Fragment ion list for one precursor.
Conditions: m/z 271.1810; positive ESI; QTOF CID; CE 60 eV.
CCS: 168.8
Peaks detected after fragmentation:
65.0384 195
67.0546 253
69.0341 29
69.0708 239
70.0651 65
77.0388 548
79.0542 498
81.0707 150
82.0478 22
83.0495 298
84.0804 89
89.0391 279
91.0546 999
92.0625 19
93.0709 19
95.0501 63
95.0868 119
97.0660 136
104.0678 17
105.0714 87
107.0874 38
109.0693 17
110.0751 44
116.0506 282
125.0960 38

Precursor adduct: [M+H]+. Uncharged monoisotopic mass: 270.1732. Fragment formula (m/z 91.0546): C7H7+. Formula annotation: C17H22N2O. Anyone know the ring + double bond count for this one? 8. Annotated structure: CN(Cc1ccc(C#N)cc1)C1C2CCOC2C1(C)C.
